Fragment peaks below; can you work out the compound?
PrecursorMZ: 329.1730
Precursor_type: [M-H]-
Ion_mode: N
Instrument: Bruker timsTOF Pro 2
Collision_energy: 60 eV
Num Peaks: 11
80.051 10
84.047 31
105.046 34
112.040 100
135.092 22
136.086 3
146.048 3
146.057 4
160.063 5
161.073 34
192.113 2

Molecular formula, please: C16H22N6O2. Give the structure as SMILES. Cc1c(C2C(C(=O)N(C)Cc3ncc[nH]3)CC(=O)N2C)cnn1C.
